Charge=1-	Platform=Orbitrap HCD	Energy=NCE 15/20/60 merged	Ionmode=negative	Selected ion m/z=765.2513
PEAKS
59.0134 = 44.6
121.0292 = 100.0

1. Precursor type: [M+Cl]-
2. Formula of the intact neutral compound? C37H46O15
3. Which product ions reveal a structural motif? 59.0134 = acetate or sugar cross-ring ion
4. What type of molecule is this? Organic acids and derivatives / Carboxylic acids and derivatives
5. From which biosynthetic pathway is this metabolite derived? Terpenoids > Diterpenoids > Jatrophane diterpenoids
6. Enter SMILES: c1ccccc1C(=O)OC1C(OC(C)=O)C(=C)C(OC(C)=O)C2C(OC(C)=O)C(C)CC2(OC(C)=O)C2(O)OC(C(=O)C2C)C(C)(C)C1OC(C)=O
7. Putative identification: Kansuinin A
8. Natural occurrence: Euphorbia kansui
